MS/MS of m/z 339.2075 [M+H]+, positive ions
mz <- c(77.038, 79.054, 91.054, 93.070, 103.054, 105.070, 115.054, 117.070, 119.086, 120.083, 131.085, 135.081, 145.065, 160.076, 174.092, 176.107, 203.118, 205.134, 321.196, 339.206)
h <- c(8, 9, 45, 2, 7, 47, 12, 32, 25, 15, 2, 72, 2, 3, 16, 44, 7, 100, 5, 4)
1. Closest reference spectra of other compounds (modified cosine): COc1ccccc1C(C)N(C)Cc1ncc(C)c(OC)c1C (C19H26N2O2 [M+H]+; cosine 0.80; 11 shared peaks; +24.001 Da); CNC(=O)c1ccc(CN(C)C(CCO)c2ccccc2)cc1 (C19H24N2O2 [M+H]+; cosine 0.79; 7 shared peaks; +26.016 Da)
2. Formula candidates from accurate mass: C21H26N2O2 (+2.4 ppm), C11H27FN8OS (-3.1 ppm), C15H28F2N2O4 (-4.4 ppm), C16H27ClN6 (+4.9 ppm), C19H25F3N2 (+9.6 ppm); 30 CHNOPSFCl formulas within 10 ppm
3. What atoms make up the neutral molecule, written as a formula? C21H26N2O2
4. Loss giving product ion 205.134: C9H10O
5. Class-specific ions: 91.054 = benzyl/tropylium, 77.038 = phenyl
6. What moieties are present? lactam, alcohol, secondary amine, benzene ring
7. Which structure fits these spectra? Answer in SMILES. O=C1CC(CNC(C)c2cccc(CO)c2)C(c2ccccc2)N1C
8. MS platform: Bruker timsTOF Pro 2
9. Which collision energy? stepped 20/40/60 eV
10. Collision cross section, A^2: 179.9
